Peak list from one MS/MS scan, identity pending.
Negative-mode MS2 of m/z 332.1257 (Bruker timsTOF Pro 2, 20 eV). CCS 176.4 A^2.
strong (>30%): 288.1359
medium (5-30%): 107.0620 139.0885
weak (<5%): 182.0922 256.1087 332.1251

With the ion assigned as [M-H]-, the free molecule has mass 332.1257 + 1.0073 = 333.1330.
The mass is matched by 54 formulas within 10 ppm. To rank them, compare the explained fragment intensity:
C16H19N3O5 +1.5 ppm, 100%
C13H20FN3O6 -1.9 ppm, 100%
C11H20ClN7O3 +4.1 ppm, 100%
C10H20N7O4P +4.6 ppm, 100%
Tied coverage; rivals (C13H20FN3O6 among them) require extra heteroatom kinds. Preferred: C16H19N3O5, +1.5 ppm, RDBE 9.
Going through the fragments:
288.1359 C15H18N3O3-, loss of carbon dioxide (CO2)
256.1087 C14H14N3O2-, loss of C2H4O3
139.0885 C7H11N2O-, loss of C9H7NO4
107.0620 C6H7N2-, loss of C10H11NO5
The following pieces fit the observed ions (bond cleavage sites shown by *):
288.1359 *C1c2ccoc2CCN1C(=O)c1cnn(CCOC)c1C
256.1087 *CCn1ncc(C(=O)N2CCc3occc3C2*)c1C
139.0885 *c1cnn(CCOC)c1C
107.0620 *CCn1ncc(*)c1C
Annotation: COCCn1ncc(C(=O)N2CCc3occc3C2C(=O)O)c1C, C16H19N3O5
Remember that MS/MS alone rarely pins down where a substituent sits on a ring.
